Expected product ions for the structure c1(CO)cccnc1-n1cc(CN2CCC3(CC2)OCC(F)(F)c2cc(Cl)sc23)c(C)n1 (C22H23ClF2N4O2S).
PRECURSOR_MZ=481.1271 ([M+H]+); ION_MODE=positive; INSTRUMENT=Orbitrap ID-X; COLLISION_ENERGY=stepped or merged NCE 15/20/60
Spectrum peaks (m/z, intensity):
(80.0492 7) (96.0441 4) (107.0602 7) (108.0442 4) (123.0551 2) (133.0759 8) (148.0868 11) (157.0760 2) (161.0709 7) (174.1028 5) (185.0711 4) (202.0975 100)
